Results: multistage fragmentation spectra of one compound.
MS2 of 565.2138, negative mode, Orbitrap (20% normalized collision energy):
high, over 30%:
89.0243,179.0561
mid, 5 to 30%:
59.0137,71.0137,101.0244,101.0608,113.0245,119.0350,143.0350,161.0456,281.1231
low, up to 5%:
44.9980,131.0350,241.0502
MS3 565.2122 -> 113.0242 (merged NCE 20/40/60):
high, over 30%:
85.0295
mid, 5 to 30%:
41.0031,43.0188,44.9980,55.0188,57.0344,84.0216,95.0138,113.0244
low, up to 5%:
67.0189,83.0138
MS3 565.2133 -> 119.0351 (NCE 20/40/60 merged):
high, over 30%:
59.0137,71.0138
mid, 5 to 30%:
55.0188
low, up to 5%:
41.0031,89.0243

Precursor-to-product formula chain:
C24H37O15- -(C19H32O12)-> C5H5O3-
C24H37O15- -(C20H30O11)-> C4H7O4-
Question: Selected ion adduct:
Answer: [M+HCOO]-
Question: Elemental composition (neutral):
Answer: C23H36O13
Question: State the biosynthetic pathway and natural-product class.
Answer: Terpenoids; Monoterpenoids
Question: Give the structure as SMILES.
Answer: C1(O)CC2C(COC3OC(CO)C(O)C(O)C3O)=COC(OC(=O)CC(C)C)C2C1(O)COC(C)=O
Question: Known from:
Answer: Viburnum suspensum
